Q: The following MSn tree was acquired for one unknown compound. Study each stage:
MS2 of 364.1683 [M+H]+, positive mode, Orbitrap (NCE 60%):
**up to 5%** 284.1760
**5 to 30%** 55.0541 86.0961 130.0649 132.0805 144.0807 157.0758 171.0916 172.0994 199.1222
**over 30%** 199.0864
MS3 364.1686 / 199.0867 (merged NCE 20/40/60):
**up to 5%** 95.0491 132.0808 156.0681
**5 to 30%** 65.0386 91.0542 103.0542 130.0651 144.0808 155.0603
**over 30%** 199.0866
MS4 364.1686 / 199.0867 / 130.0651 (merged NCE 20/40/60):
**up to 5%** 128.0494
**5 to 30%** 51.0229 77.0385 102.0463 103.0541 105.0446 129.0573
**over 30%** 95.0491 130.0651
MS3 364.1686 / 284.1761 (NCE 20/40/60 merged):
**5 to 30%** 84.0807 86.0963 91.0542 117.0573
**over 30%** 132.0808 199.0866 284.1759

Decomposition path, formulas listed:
C18H26N3O3S+, minus C6H15NO2S gives C12H11N2O+
C18H26N3O3S+, minus CH4O2S gives C17H22N3O+
Molecular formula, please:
C18H25N3O3S
What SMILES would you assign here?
c1(-n2ncc(C(=O)N(C)CC(C)(C)S(C)(=O)=O)c2C)ccccc1C
